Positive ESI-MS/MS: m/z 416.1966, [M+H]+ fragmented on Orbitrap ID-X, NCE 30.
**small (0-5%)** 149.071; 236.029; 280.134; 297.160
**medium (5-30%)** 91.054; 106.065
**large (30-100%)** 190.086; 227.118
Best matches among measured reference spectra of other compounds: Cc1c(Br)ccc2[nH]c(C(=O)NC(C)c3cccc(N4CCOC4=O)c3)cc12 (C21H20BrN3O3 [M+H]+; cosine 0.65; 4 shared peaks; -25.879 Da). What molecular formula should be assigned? C25H25N3O3. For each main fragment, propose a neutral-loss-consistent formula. 227.118 C14H15N2O+, 190.086 C11H12NO2+, 91.054 C7H7+. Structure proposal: COc1ccc(N2CC(NC(=O)N(Cc3ccccc3)c3ccccc3)CC2=O)cc1.
